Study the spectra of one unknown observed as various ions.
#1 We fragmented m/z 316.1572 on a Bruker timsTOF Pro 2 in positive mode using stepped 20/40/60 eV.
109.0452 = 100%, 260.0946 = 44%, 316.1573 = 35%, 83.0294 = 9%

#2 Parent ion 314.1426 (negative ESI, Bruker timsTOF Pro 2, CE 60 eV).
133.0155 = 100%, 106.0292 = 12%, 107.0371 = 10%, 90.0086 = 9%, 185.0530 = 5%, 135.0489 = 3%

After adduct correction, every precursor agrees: 315.1499 from 316.1572 as [M+H]+, 315.1499 from 314.1426 as [M-H]-.
Write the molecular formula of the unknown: C16H18FN5O
Fragment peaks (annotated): from the [M+H]+ precursor, 260.0946 C12H11FN5O+; 109.0452 C7H6F+
In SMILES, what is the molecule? CC(C)(C)n1cc(C#N)c(NC(=O)NCc2cccc(F)c2)n1
